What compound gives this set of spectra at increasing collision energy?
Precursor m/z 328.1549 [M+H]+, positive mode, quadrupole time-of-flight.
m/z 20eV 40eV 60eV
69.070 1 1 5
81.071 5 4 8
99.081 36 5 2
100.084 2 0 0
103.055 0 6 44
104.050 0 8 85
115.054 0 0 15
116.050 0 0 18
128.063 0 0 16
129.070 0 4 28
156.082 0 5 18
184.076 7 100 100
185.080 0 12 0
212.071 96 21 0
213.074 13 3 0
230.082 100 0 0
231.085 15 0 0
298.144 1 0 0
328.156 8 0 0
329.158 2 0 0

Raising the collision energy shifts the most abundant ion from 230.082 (C13H12NO3+) to 184.076 (C12H10NO+).
- Formula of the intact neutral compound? C19H21NO4
- Resolved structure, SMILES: CC(OC(=O)c1nc(-c2ccccc2)oc1C1CC1)C1CCOC1
- Name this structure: 1-(oxolan-3-yl)ethyl 5-cyclopropyl-2-phenyl-1,3-oxazole-4-carboxylate
